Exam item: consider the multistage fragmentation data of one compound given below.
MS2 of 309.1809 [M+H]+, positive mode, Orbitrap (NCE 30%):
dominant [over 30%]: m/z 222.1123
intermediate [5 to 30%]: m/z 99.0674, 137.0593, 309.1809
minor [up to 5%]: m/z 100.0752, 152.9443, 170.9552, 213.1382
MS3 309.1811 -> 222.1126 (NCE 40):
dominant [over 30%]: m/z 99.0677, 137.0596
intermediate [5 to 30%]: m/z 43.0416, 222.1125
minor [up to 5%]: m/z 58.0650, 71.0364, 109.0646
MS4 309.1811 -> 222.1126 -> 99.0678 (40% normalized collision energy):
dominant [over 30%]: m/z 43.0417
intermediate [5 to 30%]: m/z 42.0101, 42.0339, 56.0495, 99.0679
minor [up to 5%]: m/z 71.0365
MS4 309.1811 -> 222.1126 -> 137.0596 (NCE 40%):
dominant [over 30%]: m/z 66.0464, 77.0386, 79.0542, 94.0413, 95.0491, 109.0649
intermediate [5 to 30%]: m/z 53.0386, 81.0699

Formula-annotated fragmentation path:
C16H25N2O4+ -(C4H9NO)-> C12H16NO3+ -(C7H7O2)-> C5H9NO+
C16H25N2O4+ -(C4H9NO)-> C12H16NO3+ -(C4H7NO)-> C8H9O2+
FORMULA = C16H24N2O4
NAME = 2-(4-methoxyphenoxy)-N-(3-morpholin-4-ylpropyl)acetamide
SMILES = COc1ccc(OCC(=O)NCCCN2CCOCC2)cc1
